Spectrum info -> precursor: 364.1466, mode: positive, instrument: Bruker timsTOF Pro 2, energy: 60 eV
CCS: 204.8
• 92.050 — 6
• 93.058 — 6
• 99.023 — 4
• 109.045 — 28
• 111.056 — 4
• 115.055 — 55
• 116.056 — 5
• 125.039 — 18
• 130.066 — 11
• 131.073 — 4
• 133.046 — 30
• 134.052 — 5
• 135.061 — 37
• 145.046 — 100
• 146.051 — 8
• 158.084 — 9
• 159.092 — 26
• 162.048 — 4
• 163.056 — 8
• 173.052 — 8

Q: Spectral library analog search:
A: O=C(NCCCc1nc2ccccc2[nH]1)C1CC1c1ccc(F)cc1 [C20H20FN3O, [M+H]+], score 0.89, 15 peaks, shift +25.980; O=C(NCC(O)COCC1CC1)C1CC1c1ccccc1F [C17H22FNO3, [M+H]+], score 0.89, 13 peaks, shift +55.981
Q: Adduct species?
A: [M+H]+
Q: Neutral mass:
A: 363.1383
Q: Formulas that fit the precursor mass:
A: C15H24Cl2FN5 (+0.1 ppm), C21H18FN3O2 (+2.8 ppm), C13H23ClFN7S (-4.1 ppm), C16H24F2NO4P (-4.9 ppm); 84 CHNOPSFCl formulas within 10 ppm
Q: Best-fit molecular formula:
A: C21H18FN3O2
Q: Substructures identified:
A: amide; benzene ring; pyrimidine; aryl fluoride
Q: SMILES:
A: Cc1ccnc(Oc2ccc(NC(=O)C3CC3c3ccc(F)cc3)cc2)n1
